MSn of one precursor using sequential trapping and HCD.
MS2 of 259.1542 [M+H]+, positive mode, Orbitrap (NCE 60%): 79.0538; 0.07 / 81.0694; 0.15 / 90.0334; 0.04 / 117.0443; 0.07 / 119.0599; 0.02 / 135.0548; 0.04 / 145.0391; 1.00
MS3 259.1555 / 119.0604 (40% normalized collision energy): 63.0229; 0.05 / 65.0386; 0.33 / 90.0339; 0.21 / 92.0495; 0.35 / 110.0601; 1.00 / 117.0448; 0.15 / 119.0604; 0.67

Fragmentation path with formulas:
C14H19N4O+, minus C7H12N2O gives C7H7N2+
formula: C14H18N4O
smiles: NC1CCC(NC(=O)c2cnn3ccccc23)CC1
